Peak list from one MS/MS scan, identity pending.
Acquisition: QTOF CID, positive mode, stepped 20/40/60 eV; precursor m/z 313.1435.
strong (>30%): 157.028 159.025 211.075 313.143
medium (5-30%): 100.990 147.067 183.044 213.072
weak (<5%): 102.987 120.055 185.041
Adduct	[M+H]+
Formula	C14H21ClN4O2
Smiles	Nc1ncnc(N2CCC(OCC3CCCO3)CC2)c1Cl
